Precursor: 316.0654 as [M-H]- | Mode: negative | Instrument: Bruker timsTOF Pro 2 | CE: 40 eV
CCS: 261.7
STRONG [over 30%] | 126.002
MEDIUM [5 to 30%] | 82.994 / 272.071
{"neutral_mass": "317.0722", "candidate_formulas": "C15H13FN3O2P (-0.8 ppm), C9H21ClN3O3PS (-0.9 ppm), C16H15NO4S (+1.6 ppm), C17H11N5S (-2.6 ppm); 57 CHNOPSFCl formulas within 10 ppm", "formula": "C16H15NO4S", "fragments": "126.002 C5H4NOS-", "smiles": "O=C(O)c1ccc(C(=O)NCC2CCOc3ccccc32)s1"}
